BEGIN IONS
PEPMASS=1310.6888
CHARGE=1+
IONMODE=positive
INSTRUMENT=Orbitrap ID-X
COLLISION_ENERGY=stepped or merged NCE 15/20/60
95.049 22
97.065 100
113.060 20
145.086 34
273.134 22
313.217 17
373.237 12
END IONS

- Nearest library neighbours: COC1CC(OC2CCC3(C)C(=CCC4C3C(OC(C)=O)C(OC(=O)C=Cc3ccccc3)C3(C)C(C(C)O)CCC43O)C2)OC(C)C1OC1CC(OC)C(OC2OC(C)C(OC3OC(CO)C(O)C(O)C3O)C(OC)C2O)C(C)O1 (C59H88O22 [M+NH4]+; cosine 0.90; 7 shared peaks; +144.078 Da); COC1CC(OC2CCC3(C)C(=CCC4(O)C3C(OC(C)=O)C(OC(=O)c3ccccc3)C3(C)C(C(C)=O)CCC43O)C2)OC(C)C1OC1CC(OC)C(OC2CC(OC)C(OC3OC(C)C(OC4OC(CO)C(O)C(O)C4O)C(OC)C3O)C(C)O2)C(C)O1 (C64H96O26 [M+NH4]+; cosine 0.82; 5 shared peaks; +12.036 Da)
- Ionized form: [M+NH4]+
- Computed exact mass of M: 1292.6554
- Molecular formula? C66H100O25
- Precursor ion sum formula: C66H104NO25+
- Tentative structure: COC1CC(OC2CCC3(C)C(CCC4C3C(OC(C)=O)C(OC(=O)C=Cc3ccccc3)C3(C)C(C(C)=O)CCC43O)C2)OC(C)C1OC1CC(OC)C(OC2CC(OC)C(OC3OC(C)C(OC4OC(CO)C(O)C(O)C4O)C(OC)C3O)C(C)O2)C(C)O1
